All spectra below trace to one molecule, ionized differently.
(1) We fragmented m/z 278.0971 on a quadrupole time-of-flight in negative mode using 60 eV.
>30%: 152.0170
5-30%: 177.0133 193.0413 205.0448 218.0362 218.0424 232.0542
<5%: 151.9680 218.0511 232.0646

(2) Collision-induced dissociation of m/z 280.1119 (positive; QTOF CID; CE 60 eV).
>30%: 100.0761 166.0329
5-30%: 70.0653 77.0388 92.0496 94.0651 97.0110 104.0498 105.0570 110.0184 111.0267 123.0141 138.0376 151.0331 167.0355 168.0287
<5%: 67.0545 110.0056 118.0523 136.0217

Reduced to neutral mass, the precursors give 279.1044 from 278.0971 as [M-H]-, 279.1046 from 280.1119 as [M+H]+.
Composition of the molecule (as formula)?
C13H17N3O2S
Fragment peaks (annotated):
from the [M+H]+ precursor, 151.0331 C7H7N2S+; 100.0761 C5H10NO+; 70.0653 C4H8N+
Report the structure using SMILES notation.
c1(C)c(C)sc2nc(CN3CCOCC3)[nH]c(=O)c12
